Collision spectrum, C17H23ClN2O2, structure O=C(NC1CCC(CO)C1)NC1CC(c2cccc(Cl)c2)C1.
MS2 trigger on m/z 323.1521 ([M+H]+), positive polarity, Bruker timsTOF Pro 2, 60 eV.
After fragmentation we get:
[165.0463,2.5%] [C10H10Cl+]
[150.0243,2.3%] [C9H7Cl+]
[130.0784,71.0%] [C10H10+]
[129.0703,82.5%] [C10H9+]
[128.0626,39.5%] [C10H8+]
[127.0553,14.5%] [C10H7+]
[125.0160,66.9%] [C7H6Cl+]
[116.1080,5.8%] [C6H14NO+]
[115.0548,38.5%] [C9H7+]
[103.0557,2.6%] [C8H7+]
[102.0468,3.3%] [C8H6+]
[98.0964,2.3%] [C6H12N+]
[89.0399,5.2%] [C7H5+]
[81.0710,100.0%] [C6H9+]
[79.0553,54.4%] [C6H7+]
[77.0396,15.1%] [C6H5+]
CCS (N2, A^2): 179.6
